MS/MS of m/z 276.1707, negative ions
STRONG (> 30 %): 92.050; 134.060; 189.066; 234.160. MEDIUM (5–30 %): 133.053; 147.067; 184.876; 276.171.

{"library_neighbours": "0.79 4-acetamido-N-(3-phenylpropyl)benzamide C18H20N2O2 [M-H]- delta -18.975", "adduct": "[M-H]-", "formula": "C15H23N3O2", "fragments": "234.160 C13H20N3O-; 189.066 C10H9N2O2-; 134.060 C8H8NO-; 133.053 C8H7NO-; 92.050 C6H6N-", "smiles": "CCN(CC)CCNC(=O)c1ccc(NC(C)=O)cc1", "name": "N-Acetylprocainamide", "instrument": "Orbitrap ID-X", "collision_energy": "NCE 45%"}
